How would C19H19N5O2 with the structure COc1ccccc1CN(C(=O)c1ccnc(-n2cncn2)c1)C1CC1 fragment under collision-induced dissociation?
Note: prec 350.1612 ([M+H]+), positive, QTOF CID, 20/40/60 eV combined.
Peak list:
91.0552 : 23 / 119.0489 : 10 / 121.0656 : 24 / 133.0646 : 4 / 146.0618 : 11 / 187.0624 : 5 / 323.1513 : 11 / 350.1630 : 100
